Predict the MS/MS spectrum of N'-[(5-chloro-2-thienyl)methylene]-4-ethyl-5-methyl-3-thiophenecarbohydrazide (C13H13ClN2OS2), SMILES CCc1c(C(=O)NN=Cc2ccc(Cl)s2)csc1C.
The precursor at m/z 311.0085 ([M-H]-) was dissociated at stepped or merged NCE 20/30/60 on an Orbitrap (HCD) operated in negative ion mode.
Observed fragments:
high: m/z 81.975 275.031 311.008
mid: m/z 121.994 219.030 230.994 232.002 247.026 260.007
low: m/z 105.975 174.955 215.064
